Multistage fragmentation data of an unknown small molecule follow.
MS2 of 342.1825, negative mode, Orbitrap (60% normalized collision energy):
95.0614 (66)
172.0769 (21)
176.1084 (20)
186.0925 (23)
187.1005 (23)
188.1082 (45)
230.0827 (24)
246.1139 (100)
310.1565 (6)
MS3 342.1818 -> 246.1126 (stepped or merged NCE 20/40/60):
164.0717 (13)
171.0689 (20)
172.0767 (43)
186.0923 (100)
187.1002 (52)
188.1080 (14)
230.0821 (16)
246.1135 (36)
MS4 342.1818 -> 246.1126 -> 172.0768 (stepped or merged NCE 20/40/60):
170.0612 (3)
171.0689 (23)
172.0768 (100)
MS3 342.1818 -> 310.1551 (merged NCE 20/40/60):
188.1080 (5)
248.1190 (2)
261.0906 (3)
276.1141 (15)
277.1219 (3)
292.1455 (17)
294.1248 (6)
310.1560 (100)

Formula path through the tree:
C19H24N3O3- -(C5H8N2)-> C14H16NO3- -(C3H6O2)-> C11H10NO-
C19H24N3O3- -(CH4O)-> C18H20N3O2-
Adduct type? [M-H]-
Identify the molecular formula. C19H25N3O3
Structure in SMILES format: COC(=O)C1=C(C)NC2=C(C(=O)CC(C)(C)C2)C1c1cnn(C)c1C
